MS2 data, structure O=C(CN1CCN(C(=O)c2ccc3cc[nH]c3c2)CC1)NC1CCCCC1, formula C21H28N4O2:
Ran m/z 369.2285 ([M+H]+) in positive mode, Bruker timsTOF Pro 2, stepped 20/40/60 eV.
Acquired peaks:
M/Z | relative abundance
--- | ---
89.039 | 3
99.092 | 6
116.050 | 33
144.046 | 100
369.230 | 27
